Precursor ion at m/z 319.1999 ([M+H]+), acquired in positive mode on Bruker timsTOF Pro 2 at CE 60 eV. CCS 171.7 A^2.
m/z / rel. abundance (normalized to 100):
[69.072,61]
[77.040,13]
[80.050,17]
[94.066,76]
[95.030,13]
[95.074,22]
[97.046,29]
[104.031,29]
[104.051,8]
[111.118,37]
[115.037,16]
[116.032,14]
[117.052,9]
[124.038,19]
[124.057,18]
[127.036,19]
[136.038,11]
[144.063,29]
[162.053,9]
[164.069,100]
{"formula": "C16H25F3N2O", "smiles": "CC(C)(C(=O)NCC12CNCC1(C(F)(F)F)C2)C1CCCC1"}
